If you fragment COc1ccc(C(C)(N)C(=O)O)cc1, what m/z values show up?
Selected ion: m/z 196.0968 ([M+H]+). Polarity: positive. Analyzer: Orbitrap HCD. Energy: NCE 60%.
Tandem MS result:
43.0180(0.44)
79.0544(0.31)
86.0038(0.56)
90.0467(0.25)
91.0545(0.07)
95.0494(0.24)
103.0546(0.34)
105.0703(0.11)
118.0418(0.51)
133.0654(1.00)
